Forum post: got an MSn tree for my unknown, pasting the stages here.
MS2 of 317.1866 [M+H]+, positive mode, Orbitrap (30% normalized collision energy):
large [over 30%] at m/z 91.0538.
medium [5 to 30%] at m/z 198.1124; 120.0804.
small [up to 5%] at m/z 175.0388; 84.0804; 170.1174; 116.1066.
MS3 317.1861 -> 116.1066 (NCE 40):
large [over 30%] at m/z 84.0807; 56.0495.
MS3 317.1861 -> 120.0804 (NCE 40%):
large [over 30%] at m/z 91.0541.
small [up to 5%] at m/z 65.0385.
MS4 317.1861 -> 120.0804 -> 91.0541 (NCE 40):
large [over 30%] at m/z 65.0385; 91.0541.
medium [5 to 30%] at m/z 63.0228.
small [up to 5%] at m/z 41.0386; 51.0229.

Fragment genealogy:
C18H25N2O3+ -(C12H11NO2)-> C6H14NO+
C18H25N2O3+ -(C10H15NO3)-> C8H10N+ -(CH3N)-> C7H7+
{"formula": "C18H24N2O3", "smiles": "COC1CCCN(C(=O)C2CC(=O)N(Cc3ccccc3)C2)C1"}
